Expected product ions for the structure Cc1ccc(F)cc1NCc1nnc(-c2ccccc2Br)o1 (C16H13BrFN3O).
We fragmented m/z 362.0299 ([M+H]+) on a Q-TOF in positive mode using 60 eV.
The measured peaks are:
strong (>30%): 138.072 109.045 182.944
medium (5-30%): 154.949 83.029 111.060
CCS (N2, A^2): 171.4
